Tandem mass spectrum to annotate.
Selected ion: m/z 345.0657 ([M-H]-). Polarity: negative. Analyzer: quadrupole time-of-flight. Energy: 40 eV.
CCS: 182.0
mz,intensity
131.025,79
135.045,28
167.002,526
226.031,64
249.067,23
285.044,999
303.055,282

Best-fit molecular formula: C17H15ClN2O4. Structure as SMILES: Clc1ccc(NC(=O)c2cccc(C(=O)OC)c2)c(NC(C)=O)c1.
